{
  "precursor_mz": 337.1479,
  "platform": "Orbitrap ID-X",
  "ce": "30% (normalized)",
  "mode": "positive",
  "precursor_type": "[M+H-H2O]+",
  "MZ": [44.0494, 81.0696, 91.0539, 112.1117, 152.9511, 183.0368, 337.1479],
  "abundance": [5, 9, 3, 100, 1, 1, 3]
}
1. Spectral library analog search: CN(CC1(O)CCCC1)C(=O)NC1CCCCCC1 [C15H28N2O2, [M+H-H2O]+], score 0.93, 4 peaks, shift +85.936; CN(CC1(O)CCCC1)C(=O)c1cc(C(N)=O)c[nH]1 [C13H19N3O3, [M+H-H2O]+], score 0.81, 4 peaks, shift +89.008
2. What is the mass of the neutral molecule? 354.1510
3. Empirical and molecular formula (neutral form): C18H24ClFN2O2
4. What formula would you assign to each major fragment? 112.1117 C7H14N+, 81.0696 C6H9+, 44.0494 C2H6N+
5. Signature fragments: 91.0539 = benzyl/tropylium
6. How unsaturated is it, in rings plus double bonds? 7
7. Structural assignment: CN(CC1(O)CCCC1)C(=O)NC1CC(c2ccc(F)c(Cl)c2)C1
8. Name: 3-[3-(3-chloro-4-fluorophenyl)cyclobutyl]-1-[(1-hydroxycyclopentyl)methyl]-1-methylurea
